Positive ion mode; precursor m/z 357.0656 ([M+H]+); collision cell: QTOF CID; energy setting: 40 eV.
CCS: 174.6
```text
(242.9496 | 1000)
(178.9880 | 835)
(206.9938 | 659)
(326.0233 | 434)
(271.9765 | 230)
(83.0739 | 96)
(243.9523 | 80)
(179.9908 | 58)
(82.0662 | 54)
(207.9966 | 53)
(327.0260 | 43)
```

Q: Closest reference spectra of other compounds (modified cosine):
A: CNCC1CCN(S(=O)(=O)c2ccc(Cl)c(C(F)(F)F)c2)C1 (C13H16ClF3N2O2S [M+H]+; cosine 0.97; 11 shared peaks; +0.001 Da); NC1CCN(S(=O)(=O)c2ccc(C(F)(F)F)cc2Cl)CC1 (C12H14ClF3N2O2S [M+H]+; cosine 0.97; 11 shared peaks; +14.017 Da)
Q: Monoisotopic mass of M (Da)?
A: 356.0573
Q: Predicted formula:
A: C13H16ClF3N2O2S
Q: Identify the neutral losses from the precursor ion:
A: CH5N (methylamine) to 326.0233
Q: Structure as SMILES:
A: c1cc(S(=O)(=O)N2CCC(NC)CC2)c(Cl)cc1C(F)(F)F
